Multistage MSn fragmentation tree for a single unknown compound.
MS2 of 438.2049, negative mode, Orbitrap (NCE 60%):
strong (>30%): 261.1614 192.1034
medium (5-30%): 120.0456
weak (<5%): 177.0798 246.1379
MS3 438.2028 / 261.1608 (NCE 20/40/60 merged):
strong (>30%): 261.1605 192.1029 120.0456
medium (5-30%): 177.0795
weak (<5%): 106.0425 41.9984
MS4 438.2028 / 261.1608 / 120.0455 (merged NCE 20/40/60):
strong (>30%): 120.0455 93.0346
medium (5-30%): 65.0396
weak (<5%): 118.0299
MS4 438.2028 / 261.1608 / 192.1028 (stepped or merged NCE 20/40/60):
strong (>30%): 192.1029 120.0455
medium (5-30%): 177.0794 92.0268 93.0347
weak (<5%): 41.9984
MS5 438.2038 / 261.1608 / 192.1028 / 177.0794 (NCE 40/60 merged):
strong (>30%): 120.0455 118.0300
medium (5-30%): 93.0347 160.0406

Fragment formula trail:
C24H28N3O5-, minus C9H7NO3 gives C15H21N2O2-, minus C8H15NO gives C7H6NO-
C24H28N3O5-, minus C9H7NO3 gives C15H21N2O2-, minus C4H7N gives C11H14NO2-, minus CH3 gives C10H11NO2-
{"adduct": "[M-H]-", "formula": "C24H29N3O5", "smiles": "COc1cccc(CNC(=O)C2(C)CCCN(C(=O)Nc3ccc4c(c3)OCCO4)C2)c1", "name": "N1-(2,3-DIHYDRO-1,4-BENZODIOXIN-6-YL)-N3-[(3-METHOXYPHENYL)METHYL]-3-METHYLPIPERIDINE-1,3-DICARBOXAMIDE"}
